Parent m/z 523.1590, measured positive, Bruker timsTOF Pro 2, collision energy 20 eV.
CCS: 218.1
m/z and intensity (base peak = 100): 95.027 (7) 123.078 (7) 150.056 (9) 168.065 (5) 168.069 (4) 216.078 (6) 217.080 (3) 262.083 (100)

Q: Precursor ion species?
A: [2M+H]+
Q: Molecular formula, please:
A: C12H11N3O4
Q: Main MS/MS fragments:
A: 262.083 C12H12N3O4+, 216.078 C11H10N3O2+, 168.065 C8H10NO3+, 150.056 C8H8NO2+
Q: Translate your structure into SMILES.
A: O=C(O)C1c2ccoc2CCN1C(=O)c1cn[nH]c1
Q: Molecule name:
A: 5-(1H-pyrazole-4-carbonyl)-4H,5H,6H,7H-furo[3,2-c]pyridine-4-carboxylic acid
